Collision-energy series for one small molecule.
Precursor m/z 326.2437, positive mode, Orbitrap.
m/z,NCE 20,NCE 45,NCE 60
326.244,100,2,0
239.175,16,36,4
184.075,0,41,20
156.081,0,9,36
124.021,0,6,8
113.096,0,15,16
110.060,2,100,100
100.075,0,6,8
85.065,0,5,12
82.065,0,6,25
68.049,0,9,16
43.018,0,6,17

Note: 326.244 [C17H32N3O3+] is the top peak at low CE, replaced by 110.060 [C6H8NO+] once the energy is high.
- Which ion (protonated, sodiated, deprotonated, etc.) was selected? [M+H]+
- Annotated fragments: 239.175 C13H23N2O2+, 113.096 C7H13O+, 110.060 C6H8NO+, 85.065 C5H9O+, 82.065 C5H8N+, 68.049 C4H6N+, 43.018 C2H3O+
- Best-fit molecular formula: C17H31N3O3
- Canonical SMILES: CC(NC1CC(=O)N(CCN2CCOCC2)C1)C1(C)CCCO1
